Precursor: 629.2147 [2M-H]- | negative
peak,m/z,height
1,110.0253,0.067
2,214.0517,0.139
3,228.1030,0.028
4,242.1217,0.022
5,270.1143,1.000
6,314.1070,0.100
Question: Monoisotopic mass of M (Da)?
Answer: 315.1107
Question: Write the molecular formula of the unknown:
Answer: C17H17NO5
Question: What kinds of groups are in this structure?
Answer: carboxylic acid, amide, benzene ring, furan
Question: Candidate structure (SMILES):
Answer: CC1(C)CC(NC(=O)c2ccc(C(=O)O)o2)c2ccccc2O1
Question: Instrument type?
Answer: Bruker timsTOF Pro 2
Question: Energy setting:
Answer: 40 eV
Question: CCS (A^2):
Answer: 253.1
